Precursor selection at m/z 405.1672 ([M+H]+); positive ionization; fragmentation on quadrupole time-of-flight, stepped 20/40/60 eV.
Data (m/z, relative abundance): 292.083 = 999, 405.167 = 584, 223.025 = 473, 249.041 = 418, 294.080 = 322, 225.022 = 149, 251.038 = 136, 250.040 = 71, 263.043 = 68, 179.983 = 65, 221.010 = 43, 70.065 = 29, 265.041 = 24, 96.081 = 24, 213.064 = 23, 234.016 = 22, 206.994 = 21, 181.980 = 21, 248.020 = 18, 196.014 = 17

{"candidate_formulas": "C18H24ClF3N4O (+2.1 ppm), C19H27F3N2S2 (+7.8 ppm), C17H32Cl2F2N2S (-7.9 ppm); 145 CHNOPSFCl formulas within 10 ppm", "formula": "C18H24ClF3N4O", "fragments": "292.083 C12H14ClF3N3+; 249.041 C10H9ClF3N2+; 223.025 C8H7ClF3N2+; 221.010 C8H5ClF3N2+; 179.983 C6H2ClF3N+", "smiles": "CC(C(=O)N1CCCCC1)N1CCN(c2ncc(C(F)(F)F)cc2Cl)CC1"}
